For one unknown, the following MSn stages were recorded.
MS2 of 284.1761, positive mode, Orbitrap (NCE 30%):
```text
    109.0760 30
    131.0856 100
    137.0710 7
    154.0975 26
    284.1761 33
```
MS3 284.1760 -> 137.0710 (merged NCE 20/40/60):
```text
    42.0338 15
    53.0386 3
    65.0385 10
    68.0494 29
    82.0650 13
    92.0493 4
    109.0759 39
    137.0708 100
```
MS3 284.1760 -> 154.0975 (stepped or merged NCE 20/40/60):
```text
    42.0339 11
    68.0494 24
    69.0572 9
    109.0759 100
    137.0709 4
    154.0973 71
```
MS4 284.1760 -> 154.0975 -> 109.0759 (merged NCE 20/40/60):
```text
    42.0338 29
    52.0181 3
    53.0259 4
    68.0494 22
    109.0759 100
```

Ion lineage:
C17H22N3O+ -(C10H13N)-> C7H9N2O+
C17H22N3O+ -(C10H10)-> C7H12N3O+ -(CH3NO)-> C6H9N2+
{"adduct": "[M+H]+", "formula": "C17H21N3O", "smiles": "C1CC(NC(=O)Cc2c(C)n[nH]c2C)c2ccc(C)cc21"}
